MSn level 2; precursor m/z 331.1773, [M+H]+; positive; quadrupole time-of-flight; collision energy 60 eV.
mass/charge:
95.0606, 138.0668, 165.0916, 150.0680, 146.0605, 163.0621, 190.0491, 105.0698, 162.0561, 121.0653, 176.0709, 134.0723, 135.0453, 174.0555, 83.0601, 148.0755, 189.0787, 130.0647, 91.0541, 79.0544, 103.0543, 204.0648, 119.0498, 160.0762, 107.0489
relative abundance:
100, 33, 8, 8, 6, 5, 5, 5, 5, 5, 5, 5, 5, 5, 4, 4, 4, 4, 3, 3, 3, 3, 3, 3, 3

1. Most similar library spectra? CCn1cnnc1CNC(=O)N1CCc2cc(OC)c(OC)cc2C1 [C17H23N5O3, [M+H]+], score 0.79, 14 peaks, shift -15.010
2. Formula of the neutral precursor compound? C17H22N4O3
3. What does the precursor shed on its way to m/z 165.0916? C7H10N4O
4. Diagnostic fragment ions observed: 121.0653 = methoxybenzyl
5. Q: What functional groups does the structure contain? methoxy; urea; benzene ring; pyrazole
6. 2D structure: COc1cc2c(cc1OC)CN(C(=O)NCc1ccnn1C)CC2
